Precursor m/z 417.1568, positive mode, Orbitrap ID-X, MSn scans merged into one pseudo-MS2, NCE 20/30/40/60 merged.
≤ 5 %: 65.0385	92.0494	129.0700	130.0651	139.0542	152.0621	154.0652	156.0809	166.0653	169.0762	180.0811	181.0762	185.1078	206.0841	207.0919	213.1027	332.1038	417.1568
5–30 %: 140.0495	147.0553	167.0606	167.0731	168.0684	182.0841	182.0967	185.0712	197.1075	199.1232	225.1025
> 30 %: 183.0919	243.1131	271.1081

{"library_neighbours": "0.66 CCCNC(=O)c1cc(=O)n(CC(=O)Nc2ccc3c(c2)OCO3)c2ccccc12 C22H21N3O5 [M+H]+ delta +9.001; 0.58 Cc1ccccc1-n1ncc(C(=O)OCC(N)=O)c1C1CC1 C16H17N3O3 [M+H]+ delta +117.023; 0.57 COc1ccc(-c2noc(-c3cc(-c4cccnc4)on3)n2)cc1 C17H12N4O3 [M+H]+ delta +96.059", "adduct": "[M+H-H2O]+", "formula": "C23H22N4O5", "fragments": "271.1081 C15H15N2O3+; 243.1131 C14H15N2O2+; 183.0919 C12H11N2+", "class": "Organoheterocyclic compounds > Diazanaphthalenes > Benzodiazines", "smiles": "CC1(C)NC2N(C1=O)c1ccccc1C2(O)CC(C(=O)O)n1cnc2ccccc2c1=O", "name": "Tryptoquivaline Q"}
